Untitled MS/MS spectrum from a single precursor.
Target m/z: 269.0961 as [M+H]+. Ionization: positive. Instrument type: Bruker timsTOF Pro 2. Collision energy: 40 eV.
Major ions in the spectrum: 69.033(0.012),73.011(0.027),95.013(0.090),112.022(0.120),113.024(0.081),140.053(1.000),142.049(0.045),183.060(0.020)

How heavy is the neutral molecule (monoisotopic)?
268.0882
Precursor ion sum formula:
C12H17N2O3S+
Assign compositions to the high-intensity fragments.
142.049 C6H8NO3+, 140.053 C7H10NS+, 113.024 C5H5O3+, 112.022 C5H6NS+, 95.013 C5H3O2+
Fragment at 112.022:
C5H6NS+
What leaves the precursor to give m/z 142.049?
C6H9NS
Which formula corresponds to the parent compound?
C12H16N2O3S
Equivalents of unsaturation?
6
Which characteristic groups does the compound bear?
carboxylic acid; amide; thiazole
Proposed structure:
Cc1csc(CCCNC(=O)C2(C(=O)O)CC2)n1
State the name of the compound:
1-{[3-(4-methyl-1,3-thiazol-2-yl)propyl]carbamoyl}cyclopropane-1-carboxylic acid
